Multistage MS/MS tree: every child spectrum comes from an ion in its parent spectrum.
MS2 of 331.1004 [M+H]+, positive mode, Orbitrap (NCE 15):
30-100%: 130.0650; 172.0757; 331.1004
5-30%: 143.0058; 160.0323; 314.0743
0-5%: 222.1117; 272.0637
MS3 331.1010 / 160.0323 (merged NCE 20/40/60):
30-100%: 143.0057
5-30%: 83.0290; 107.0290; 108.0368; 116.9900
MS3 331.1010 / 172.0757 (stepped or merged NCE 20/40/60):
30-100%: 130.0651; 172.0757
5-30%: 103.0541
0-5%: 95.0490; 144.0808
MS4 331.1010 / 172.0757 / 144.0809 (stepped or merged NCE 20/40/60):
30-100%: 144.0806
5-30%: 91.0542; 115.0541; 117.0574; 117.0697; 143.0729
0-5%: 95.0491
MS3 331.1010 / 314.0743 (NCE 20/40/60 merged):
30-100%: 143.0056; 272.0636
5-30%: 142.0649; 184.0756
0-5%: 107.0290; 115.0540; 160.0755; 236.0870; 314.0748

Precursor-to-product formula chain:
C18H17ClFN2O+, minus C11H9NO gives C7H8ClFN+
C18H17ClFN2O+, minus C7H7ClFN gives C11H10NO+, minus CO gives C10H10N+
C18H17ClFN2O+, minus H3N gives C18H14ClFNO+
1. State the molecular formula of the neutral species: C18H16ClFN2O
2. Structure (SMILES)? O=C(CCc1ccc2[nH]ccc2c1)NCc1ccc(F)c(Cl)c1
3. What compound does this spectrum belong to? N-[(3-CHLORO-4-FLUOROPHENYL)METHYL]-3-(1H-INDOL-5-YL)PROPANAMIDE
